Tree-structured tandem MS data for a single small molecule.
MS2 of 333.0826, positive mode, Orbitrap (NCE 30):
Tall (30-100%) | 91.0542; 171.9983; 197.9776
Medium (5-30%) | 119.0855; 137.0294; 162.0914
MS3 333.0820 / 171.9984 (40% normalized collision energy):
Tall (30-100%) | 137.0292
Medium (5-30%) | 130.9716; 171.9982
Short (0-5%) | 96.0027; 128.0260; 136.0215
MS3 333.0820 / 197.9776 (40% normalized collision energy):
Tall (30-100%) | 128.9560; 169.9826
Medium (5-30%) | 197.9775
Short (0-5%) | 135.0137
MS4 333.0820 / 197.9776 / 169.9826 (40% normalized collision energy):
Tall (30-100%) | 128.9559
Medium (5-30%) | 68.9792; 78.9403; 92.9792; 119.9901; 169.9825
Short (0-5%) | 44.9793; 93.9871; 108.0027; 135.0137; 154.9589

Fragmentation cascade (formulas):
C17H18ClN2OS+, minus C10H11NO gives C7H7ClNS+
C17H18ClN2OS+, minus C9H13N gives C8H5ClNOS+, minus CO gives C7H5ClNS+
Question: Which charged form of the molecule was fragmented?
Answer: [M+H]+
Question: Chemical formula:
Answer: C17H17ClN2OS
Question: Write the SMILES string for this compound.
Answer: Clc1cc2c(cc(C(=O)NCC(C)c3ccccc3)n2C)s1
